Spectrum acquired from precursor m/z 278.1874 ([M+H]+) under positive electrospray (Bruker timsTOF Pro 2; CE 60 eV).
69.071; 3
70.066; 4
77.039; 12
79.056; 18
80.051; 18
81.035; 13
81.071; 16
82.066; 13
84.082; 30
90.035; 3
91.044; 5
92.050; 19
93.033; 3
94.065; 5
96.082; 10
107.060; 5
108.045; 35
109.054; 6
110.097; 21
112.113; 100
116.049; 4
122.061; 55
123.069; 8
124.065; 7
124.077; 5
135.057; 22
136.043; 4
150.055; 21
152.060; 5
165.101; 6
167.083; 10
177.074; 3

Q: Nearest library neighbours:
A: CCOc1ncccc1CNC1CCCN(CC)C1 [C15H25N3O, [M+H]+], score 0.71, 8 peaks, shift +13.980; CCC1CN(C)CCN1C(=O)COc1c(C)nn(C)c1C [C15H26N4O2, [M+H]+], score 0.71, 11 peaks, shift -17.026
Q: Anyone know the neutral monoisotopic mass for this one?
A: 277.1790
Q: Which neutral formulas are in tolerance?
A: C12H24FN3O3 (-0.2 ppm), C15H23N3O2 (+4.0 ppm), C10H21F2N7 (-9.1 ppm); 9 CHNOPSFCl formulas within 10 ppm
Q: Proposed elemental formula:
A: C15H23N3O2
Q: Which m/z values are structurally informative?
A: 84.082 = tetrahydropyridinium (piperidine type)
Q: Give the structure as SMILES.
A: C(=O)(NC1CCN(C)C(C)C1)c1cc(C)nc(OC)c1
